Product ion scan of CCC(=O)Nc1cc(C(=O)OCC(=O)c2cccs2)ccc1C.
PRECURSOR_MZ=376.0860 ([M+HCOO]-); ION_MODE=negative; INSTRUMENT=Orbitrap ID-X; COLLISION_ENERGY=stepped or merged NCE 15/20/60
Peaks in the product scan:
m/z 44.998: 10 CHO2- / m/z 60.975: 3 / m/z 82.996: 4 C4H3S- / m/z 106.066: 3 C7H8N- / m/z 134.060: 2 C8H8NO- / m/z 141.001: 8 C6H5O2S- /
m/z 146.060: 2 C9H8NO- / m/z 161.084: 5 C10H11NO- / m/z 162.092: 18 C10H12NO- / m/z 212.071: 3 / m/z 302.084: 42 C16H16NO3S- / m/z 330.080: 100 C17H16NO4S-
